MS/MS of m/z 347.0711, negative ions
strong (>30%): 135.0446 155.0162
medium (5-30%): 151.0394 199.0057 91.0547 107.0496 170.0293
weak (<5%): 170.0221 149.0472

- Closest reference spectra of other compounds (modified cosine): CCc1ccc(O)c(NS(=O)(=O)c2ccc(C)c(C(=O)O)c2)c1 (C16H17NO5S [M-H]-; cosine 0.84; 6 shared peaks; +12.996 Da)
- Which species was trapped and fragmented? [M-H]-
- Candidate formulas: C13H18Cl2F4N2 (+0.2 ppm), C12H19ClF2O7 (-1.0 ppm), C16H16N2O5S (+1.1 ppm), C20H16N2S2 (+8.3 ppm); 116 CHNOPSFCl formulas within 10 ppm
- Molecular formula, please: C16H16N2O5S
- Assign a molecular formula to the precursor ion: C16H15N2O5S-
- SMILES: Cc1cc(C(=O)O)ccc1S(=O)(=O)NC(C(N)=O)c1ccccc1
- Instrument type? Bruker timsTOF Pro 2
- CE: 40 eV
- CCS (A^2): 190.3
